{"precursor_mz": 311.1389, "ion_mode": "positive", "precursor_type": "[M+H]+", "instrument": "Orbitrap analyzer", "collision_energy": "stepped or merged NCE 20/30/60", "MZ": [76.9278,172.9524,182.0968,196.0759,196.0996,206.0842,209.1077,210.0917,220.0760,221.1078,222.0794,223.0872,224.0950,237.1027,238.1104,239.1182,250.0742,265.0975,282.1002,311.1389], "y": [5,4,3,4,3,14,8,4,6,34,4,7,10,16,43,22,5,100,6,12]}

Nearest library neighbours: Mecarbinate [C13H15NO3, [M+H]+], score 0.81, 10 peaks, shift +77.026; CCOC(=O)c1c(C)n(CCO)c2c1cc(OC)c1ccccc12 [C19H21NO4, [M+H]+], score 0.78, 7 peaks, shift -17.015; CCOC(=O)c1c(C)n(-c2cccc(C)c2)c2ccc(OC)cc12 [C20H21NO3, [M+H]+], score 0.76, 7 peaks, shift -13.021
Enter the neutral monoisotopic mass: 310.1317
Formula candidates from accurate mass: C18H18N2O3 (-0.4 ppm), C13H21F3N2OS (-3.4 ppm), C12H24Cl2N4O (-3.5 ppm), C15H19FN2O4 (-4.1 ppm); 20 CHNOPSFCl formulas within 5 ppm
Write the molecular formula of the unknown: C18H18N2O3
Can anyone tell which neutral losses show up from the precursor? C2H6O (ethanol) to 265.0975
Structure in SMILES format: CCOC(=O)c1c(C)[nH]c(C=C2C(=O)Nc3ccccc32)c1C
Name: VEGF Receptor 2 Kinase Inhibitor I
